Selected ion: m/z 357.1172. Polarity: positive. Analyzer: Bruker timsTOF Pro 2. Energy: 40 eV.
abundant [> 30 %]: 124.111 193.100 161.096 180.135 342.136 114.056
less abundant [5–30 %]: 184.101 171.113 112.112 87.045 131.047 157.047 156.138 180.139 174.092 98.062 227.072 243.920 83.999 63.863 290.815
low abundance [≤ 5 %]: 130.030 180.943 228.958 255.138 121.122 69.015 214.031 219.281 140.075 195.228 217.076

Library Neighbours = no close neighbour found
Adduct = [M+Na]+
Neutral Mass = 334.1275
Formula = C13H20F2N4O2S
Smiles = CCCC1(COC)CCCN1C(=O)Nc1nnc(C(F)F)s1
